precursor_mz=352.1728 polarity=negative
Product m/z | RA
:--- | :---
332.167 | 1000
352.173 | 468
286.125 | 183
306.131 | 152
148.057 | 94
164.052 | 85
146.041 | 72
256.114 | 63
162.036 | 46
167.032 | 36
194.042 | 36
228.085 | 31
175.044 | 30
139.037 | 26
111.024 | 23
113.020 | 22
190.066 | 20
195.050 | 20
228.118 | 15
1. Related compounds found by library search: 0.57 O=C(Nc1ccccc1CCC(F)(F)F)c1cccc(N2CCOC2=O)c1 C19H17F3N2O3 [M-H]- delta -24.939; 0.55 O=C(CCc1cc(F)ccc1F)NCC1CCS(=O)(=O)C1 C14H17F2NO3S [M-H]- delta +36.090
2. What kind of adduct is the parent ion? [M-H]-
3. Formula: C19H25F2NO3
4. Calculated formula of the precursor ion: C19H24F2NO3-
5. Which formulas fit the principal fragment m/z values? 332.167 C19H23FNO3-; 306.131 C17H18F2NO2-; 286.125 C17H17FNO2-; 256.114 C16H15FNO-; 164.052 C9H7FNO-; 162.036 C9H5FNO-; 148.057 C9H7FN-; 146.041 C9H5FN-
6. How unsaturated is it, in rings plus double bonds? 7
7. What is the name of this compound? 3-(2,5-difluorophenyl)-N-[(1R,3R)-3-ethoxy-7-oxaspiro[3.5]nonan-1-yl]propanamide
8. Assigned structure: c1(CCC(=O)NC2CC(OCC)C23CCOCC3)cc(F)ccc1F
9. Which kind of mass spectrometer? Bruker timsTOF Pro 2
10. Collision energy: 20/40/60 eV combined
11. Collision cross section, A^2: 185.5
